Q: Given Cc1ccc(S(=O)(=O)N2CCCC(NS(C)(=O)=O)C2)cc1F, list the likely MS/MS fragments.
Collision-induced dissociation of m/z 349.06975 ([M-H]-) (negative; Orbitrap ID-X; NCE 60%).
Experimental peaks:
188.01921 [17] [C7H7FNO2S-]
177.07084 [5] [C6H13N2O2S-]
173.00818 [29] [C7H6FO2S-]
125.04108 [5]
124.05707 [21]
109.04612 [100] [C7H6F-]
93.99693 [100] [CH4NO2S-]
89.03973 [7] [C7H5-]
79.98117 [4] [H2NO2S-]
78.98592 [11] [CH3O2S-]
78.97337 [17] [HNO2S-]
64.97018 [3] [HO2S-]
63.96236 [16] [O2S-]
